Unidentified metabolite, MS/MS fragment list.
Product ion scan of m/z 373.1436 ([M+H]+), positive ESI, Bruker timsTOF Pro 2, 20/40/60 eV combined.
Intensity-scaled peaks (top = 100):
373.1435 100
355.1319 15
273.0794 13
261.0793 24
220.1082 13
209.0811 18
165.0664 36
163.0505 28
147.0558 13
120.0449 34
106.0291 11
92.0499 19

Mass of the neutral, [M+H]+ basis: 373.1436 - 1.0073 = 372.1363 Da
Mass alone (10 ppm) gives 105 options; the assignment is C19H21ClN4O2, error +2.7 ppm, RDBE 11.
So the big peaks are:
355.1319 C19H20ClN4O+, loss of water (H2O)
220.1082 C11H14N3O2+, loss of C8H8ClN
209.0811 C12H9N4+, loss of C7H13ClO2
165.0664 C8H9N2O2+, loss of C11H13ClN2
163.0505 C8H7N2O2+, loss of C11H15ClN2
147.0558 C8H7N2O+, loss of C11H15ClN2O
120.0449 C7H6NO+, loss of C12H16ClN3O
106.0291 C6H4NO+, loss of C13H18ClN3O
92.0499 C6H6N+, loss of C13H16ClN3O2
Which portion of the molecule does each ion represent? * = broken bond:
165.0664 *C(=O)c1ccc(C(=O)NC)nc1
163.0505 *C(=O)c1ccc(C(=O)NC)nc1
Annotated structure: 5-[4-(2-chlorophenyl)-1,4-diazepane-1-carbonyl]-N-methylpyridine-2-carboxamide (C19H21ClN4O2), CNC(=O)c1ccc(C(=O)N2CCCN(c3ccccc3Cl)CC2)cn1
